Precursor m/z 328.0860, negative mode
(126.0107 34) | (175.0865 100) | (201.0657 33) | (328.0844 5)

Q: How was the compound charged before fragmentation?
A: [M-H]-
Q: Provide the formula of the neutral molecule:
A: C17H16ClN3O2
Q: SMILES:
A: CNC(=O)C1Cc2ccccc2N1C(=O)Nc1ccccc1Cl
Q: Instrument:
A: Orbitrap ID-X
Q: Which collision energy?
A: NCE 15%
